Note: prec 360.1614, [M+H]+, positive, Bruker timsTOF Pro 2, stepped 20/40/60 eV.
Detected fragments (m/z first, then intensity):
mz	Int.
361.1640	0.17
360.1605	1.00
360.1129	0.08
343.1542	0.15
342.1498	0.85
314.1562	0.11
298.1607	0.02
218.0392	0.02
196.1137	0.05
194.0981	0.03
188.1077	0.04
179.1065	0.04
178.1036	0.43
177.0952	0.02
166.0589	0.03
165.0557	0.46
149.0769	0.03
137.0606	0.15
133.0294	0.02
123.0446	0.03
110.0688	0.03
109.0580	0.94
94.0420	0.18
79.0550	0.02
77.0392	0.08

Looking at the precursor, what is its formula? C20H23FNO4+. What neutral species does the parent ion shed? H2O (water) to 342.1498; CH2O2 (formic acid (or H2O + CO)) to 314.1562. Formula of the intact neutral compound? C20H22FNO4. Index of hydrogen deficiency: 10. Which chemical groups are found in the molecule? carboxylic acid, alcohol, methoxy, tertiary amine, benzene ring, pyrrolidine, aryl fluoride. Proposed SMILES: COc1cccc(C(C(=O)O)N2CCC(O)(Cc3ccc(F)cc3)C2)c1.
